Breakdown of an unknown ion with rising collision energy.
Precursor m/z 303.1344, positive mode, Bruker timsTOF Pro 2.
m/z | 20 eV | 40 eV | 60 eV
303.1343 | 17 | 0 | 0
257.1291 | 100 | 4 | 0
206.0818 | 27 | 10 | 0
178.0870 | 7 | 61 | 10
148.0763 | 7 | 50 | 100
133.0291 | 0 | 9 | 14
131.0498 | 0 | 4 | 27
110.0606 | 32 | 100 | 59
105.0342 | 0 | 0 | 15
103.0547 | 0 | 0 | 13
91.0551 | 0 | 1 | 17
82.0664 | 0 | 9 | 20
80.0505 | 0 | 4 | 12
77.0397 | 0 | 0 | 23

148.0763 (C9H10NO+) becomes the base peak at high energy, while 257.1291 (C15H17N2O2+) holds that role at low energy.
Adduct: [M+H]+
Fragments: 257.1291 C15H17N2O2+; 206.0818 C11H12NO3+; 178.0870 C10H12NO2+; 148.0763 C9H10NO+; 133.0291 C8H5O2+; 131.0498 C9H7O+; 110.0606 C6H8NO+; 105.0342 C7H5O+
Formula: C16H18N2O4
Smiles: c1cccc2c1C(C(=O)O)N(Cc1ncc(CC)o1)CCO2
